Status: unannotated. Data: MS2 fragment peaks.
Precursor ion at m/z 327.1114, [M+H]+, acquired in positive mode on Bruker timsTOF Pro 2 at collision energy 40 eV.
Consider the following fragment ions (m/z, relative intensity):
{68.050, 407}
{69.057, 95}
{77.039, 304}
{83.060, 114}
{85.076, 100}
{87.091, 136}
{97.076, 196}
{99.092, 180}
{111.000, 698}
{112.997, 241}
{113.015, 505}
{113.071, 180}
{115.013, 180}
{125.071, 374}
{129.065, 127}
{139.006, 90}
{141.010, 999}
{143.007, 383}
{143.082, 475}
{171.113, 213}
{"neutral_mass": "326.1033", "precursor_ion": "C15H20ClN2O4+", "diagnostic_ions": "77.039 = phenyl", "formula": "C15H19ClN2O4", "groups": "amide, carbamate, benzene ring, piperazine, aryl chloride", "name": "ethyl 4-[2-(4-chlorophenoxy)acetyl]piperazine-1-carboxylate", "smiles": "CCOC(=O)N1CCN(C(=O)COc2ccc(Cl)cc2)CC1"}
